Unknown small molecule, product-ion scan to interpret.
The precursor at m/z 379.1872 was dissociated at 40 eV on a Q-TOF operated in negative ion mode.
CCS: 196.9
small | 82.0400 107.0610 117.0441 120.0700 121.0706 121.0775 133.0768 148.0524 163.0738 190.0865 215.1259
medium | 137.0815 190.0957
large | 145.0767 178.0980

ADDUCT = [M-H]-
FORMULA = C20H24N6O2
SMILES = CCc1cn2c(C(=O)N3CCC(C4CC4)C3c3n[nH]c(=O)n3C)cccc2n1
